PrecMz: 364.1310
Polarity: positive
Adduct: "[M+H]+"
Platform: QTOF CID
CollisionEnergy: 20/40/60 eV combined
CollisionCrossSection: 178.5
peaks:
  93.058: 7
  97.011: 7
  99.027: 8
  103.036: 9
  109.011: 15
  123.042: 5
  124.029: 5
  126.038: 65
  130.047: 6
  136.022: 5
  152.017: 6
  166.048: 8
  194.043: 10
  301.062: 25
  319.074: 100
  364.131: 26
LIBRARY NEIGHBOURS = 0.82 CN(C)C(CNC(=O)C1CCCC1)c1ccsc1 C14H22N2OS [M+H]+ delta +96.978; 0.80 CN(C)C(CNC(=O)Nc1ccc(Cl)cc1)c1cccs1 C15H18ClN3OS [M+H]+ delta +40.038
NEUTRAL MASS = 363.1228
FORMULA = C15H20F3N3O2S
FRAGMENTS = 319.074 C13H14F3N2O2S+, 301.062 C13H12F3N2OS+, 166.048 C6H7F3NO+, 152.017 C7H6NOS+, 103.036 C5H5F2+
SMILES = CN(C)C(CNC(=O)C1CCC(C(F)(F)F)NC1=O)c1ccsc1
NAME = N-[2-(dimethylamino)-2-(thiophen-3-yl)ethyl]-2-oxo-6-(trifluoromethyl)piperidine-3-carboxamide
